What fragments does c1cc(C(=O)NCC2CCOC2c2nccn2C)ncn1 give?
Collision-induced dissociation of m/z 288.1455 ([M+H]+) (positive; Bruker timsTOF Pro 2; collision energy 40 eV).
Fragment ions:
+++ (above 30% of base peak):
123.093	134.085	135.093	147.093	153.103	165.103
++ (5-30%):
79.030	83.050	95.061	107.025	107.061	120.070	122.085	133.077	136.051	190.098
